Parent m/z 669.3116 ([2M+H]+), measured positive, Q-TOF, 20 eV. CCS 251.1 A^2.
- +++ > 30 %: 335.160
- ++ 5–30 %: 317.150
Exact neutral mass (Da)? 334.1529. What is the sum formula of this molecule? C17H22N2O5. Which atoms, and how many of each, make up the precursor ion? C34H45N4O10+. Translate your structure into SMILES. COc1ccc(CNC(=O)C2CC(=O)N(C(C)C)C2)cc1C(=O)O.
